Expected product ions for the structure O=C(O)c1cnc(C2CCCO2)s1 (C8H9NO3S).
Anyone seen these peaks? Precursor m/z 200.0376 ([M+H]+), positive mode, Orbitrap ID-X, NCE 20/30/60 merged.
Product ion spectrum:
41.0385|3 <C3H5+>
43.0541|4 <C3H7+>
53.0384|4 <C4H5+>
58.9947|13
71.0490|16 <C4H7O+>
86.0056|6 <C3H4NS+>
98.0057|9 <C4H4NS+>
99.0134|3 <C4H5NS+>
123.0135|32 <C6H5NS+>
129.9957|12 <C4H4NO2S+>
136.0215|15 <C7H6NS+>
138.0372|17 <C7H8NS+>
143.0035|4 <C5H5NO2S+>
144.0114|3 <C5H6NO2S+>
156.0113|6 <C6H6NO2S+>
167.0036|7 <C7H5NO2S+>
170.0272|9 <C7H8NO2S+>
180.0115|16
182.0271|84 <C8H8NO2S+>
200.0375|100 <C8H10NO3S+>
